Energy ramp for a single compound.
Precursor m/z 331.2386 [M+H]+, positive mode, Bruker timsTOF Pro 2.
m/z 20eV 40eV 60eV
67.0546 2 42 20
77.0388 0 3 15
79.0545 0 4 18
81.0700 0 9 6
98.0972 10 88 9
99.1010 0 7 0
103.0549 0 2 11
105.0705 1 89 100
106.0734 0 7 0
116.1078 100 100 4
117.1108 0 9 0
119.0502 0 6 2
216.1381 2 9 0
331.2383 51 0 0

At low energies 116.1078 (C6H14NO+) dominates the spectrum; 105.0705 (C8H9+) does so at high energies.
- Can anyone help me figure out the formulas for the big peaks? 116.1078 C6H14NO+, 105.0705 C8H9+, 103.0549 C8H7+, 98.0972 C6H12N+, 79.0545 C6H7+, 77.0388 C6H5+, 67.0546 C5H7+
- Give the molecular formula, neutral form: C20H30N2O2
- Assigned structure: Cc1cccc(C2(CNC(=O)N(C)CC3CC(O)C3)CCCC2)c1
